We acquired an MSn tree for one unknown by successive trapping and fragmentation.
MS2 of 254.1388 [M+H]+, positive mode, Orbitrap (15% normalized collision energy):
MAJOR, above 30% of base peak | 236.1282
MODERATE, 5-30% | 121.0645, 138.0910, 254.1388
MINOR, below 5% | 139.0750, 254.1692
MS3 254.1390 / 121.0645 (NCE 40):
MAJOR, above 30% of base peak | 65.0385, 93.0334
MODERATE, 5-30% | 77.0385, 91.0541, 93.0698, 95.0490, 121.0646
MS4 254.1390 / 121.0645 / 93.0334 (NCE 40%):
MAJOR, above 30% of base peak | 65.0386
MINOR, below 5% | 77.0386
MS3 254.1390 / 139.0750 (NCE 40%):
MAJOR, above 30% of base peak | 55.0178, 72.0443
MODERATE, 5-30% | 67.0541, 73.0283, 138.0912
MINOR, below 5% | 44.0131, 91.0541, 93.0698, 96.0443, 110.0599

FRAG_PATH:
C13H20NO4+, minus C5H11NO3 gives C8H9O+, minus C2H4 gives C6H5O+
C13H20NO4+, minus C5H9NO2 gives C8H11O2+
1. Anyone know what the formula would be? C13H19NO4
2. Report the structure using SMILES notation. O=C(NC1C2CCC(C2)C1C(=O)O)C1CCCO1
